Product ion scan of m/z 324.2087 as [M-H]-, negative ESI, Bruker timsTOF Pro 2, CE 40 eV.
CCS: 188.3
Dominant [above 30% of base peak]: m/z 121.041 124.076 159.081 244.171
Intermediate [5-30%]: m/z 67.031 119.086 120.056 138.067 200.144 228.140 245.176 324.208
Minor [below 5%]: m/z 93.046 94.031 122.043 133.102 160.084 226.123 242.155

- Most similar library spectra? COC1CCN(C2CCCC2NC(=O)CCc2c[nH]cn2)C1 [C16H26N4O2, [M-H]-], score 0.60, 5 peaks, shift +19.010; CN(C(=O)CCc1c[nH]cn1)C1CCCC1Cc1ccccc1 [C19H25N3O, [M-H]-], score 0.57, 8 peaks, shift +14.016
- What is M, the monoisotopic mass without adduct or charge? 325.2154
- Anyone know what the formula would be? C20H27N3O
- Which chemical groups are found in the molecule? amide; benzene ring; piperidine; imidazole
- Give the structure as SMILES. CC(C)c1ccc(C2CCCCN2C(=O)CCc2c[nH]cn2)cc1
